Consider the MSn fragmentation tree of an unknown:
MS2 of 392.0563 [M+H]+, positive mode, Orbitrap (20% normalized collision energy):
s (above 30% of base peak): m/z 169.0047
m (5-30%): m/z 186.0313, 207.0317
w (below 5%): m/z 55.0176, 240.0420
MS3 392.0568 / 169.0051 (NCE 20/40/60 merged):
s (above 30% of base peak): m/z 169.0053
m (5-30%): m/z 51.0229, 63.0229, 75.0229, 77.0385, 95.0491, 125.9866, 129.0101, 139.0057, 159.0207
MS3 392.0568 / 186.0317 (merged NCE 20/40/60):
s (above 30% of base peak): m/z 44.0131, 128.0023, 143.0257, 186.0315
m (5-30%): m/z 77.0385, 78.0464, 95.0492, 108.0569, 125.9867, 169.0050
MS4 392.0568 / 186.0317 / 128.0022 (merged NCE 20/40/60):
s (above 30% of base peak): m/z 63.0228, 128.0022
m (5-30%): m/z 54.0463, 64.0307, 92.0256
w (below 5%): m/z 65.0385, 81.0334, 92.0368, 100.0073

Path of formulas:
C18H16Cl2N3O3+, minus C10H10ClN3O gives C8H6ClO2+
C18H16Cl2N3O3+, minus C10H7ClN2O gives C8H9ClNO2+, minus C2H4NO gives C6H5ClO+
Question: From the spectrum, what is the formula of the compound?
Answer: C18H15Cl2N3O3
Question: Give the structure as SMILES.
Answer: COc1cc(C(=O)NCCc2nc(-c3cccc(Cl)c3)no2)ccc1Cl
